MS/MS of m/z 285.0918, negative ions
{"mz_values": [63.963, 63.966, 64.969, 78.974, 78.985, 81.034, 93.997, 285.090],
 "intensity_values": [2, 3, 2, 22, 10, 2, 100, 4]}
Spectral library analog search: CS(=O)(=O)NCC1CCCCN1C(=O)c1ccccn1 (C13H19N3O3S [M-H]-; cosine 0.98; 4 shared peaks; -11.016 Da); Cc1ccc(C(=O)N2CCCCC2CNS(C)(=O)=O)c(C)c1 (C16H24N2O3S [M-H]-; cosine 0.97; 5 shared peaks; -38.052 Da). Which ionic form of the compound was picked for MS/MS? [M-H]-. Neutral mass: 286.0987. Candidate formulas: C12H18N2O4S (+1.2 ppm), C10H17F3N2O2S (+9.8 ppm), C12H19ClN4S (-9.9 ppm); 43 CHNOPSFCl formulas within 10 ppm. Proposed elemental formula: C12H18N2O4S. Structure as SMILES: Cc1ccoc1C(=O)N1CCCC(NS(C)(=O)=O)C1. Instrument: Bruker timsTOF Pro 2. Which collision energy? 40 eV. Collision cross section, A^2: 164.6.
